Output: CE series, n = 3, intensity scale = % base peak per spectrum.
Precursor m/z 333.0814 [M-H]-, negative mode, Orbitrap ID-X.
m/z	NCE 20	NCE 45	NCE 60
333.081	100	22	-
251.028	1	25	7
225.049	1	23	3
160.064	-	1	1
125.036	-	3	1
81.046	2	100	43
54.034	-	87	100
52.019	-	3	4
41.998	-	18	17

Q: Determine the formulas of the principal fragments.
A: 251.028 C14H7N2OS-, 225.049 C13H9N2S-, 81.046 C4H5N2-, 41.998 CNO-
Q: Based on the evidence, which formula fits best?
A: C18H14N4OS
Q: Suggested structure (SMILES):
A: Cn1nccc1C(=O)Nc1ccc(-c2nc3ccccc3s2)cc1
